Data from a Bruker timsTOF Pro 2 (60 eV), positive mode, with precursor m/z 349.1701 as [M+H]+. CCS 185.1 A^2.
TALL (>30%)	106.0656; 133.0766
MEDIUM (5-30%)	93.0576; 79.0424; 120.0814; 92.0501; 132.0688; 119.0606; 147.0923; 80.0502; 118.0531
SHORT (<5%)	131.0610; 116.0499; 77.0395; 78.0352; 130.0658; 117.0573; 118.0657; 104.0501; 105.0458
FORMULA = C17H24N4O2S
RDBE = 8
SMILES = Cc1nn(C(C)C)c(C)c1S(=O)(=O)N(Cc1cccnc1)C1CC1
NAME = N-cyclopropyl-3,5-dimethyl-1-(propan-2-yl)-N-[(pyridin-3-yl)methyl]-1H-pyrazole-4-sulfonamide
